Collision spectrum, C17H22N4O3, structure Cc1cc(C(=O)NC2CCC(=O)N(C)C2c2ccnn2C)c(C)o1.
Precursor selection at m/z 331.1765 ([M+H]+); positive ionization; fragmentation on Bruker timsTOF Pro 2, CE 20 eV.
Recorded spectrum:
[123.0447, 100](C7H7O2+) [179.0822, 4] [191.1298, 64](C10H15N4+) [192.1138, 19](C10H14N3O+) [282.1246, 6](C16H16N3O2+) [300.1350, 7](C16H18N3O3+) [313.1665, 4](C17H21N4O2+) [331.1768, 18](C17H23N4O3+)
Ion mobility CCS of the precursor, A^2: 183.5
